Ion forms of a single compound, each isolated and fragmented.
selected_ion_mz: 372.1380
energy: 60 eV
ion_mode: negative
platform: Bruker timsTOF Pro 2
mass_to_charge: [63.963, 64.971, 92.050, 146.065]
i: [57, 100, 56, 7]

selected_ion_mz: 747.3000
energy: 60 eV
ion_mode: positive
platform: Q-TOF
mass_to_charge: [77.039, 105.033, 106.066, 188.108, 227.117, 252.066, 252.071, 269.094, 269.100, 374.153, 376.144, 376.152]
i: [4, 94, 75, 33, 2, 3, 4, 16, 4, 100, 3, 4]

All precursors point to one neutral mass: 373.1453 from 372.1380 as [M-H]-; 373.1464 from 747.3000 as [2M+H]+.
FORMULA: C19H23N3O3S
FRAGMENTS: from the [M-H]- precursor, 146.065 C6H12NOS-, 92.050 C6H6N-, 64.971 HO2S-, 63.963 O2S-
SMILES: Cc1ccc(CNS(=O)(=O)C2CCCN(C(=O)c3ccccc3)C2)cn1
